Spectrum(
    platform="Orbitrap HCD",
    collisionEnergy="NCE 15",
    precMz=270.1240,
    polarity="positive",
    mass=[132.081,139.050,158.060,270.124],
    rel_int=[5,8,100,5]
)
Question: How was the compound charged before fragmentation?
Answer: [M+H]+
Question: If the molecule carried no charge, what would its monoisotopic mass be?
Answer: 269.1164
Question: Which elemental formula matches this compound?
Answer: C15H15N3O2
Question: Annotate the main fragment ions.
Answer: 158.060 C10H8NO+, 139.050 C6H7N2O2+, 132.081 C9H10N+
Question: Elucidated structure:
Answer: n1oc(C)cc1CNC(=O)c1cc2cc(C)ccc2[nH]1
